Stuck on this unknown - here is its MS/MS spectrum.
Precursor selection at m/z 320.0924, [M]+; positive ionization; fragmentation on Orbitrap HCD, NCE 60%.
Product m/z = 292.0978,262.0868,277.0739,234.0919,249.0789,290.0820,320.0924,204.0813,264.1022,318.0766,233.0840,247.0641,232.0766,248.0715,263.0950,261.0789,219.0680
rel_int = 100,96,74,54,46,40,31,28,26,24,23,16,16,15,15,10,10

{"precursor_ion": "C19H14NO4+", "formula": "C19H14NO4+", "class": "Protoberberine alkaloids and derivatives", "groups": "benzene ring; pyridine", "smiles": "c1c2c(cc3c1OCO3)-c1cc3ccc4c(c3c[n+]1CC2)OCO4", "name": "Coptisine"}
